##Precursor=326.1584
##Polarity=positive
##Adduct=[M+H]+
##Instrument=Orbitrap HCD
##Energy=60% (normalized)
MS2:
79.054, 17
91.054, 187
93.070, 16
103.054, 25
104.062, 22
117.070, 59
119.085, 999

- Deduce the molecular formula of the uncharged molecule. C15H18F3N5
- Candidate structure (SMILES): Cc1cccc(C)c1Cn1nnc(C2(C(F)(F)F)CCCN2)n1
